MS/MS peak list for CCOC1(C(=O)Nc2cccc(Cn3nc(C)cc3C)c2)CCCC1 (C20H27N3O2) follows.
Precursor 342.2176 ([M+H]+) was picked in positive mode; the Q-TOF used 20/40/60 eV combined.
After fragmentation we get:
85.066, 5% C5H9O+
91.055, 8% C7H7+
105.071, 4%
106.066, 6% C7H8N+
108.081, 6% C7H10N+
113.097, 4% C7H13O+
129.071, 4%
131.083, 4%
132.045, 25% C8H6NO+
134.061, 6% C8H8NO+
157.099, 5%
159.117, 6%
172.113, 11% C12H14N+
174.129, 7% C12H16N+
200.108, 11% C13H14NO+
202.124, 16% C13H16NO+
228.114, 5% C13H14N3O+
246.150, 9% C15H20NO2+
296.177, 8% C18H22N3O+
342.219, 100% C20H28N3O2+
